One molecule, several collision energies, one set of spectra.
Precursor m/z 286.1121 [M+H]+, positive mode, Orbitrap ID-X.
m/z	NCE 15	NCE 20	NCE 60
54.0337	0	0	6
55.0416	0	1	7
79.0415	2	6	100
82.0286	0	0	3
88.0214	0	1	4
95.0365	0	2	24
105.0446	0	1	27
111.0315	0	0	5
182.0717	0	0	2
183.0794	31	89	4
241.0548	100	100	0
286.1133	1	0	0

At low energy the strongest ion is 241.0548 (C12H9N4S+), but at high energy 79.0415 (C5H5N+) outgrows it.
Determine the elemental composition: C14H15N5S. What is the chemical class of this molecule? Pyridines and derivatives. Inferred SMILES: CN(C)C(=S)NN=C(c1ccccn1)c1ccccn1. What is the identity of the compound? Dp44mT.
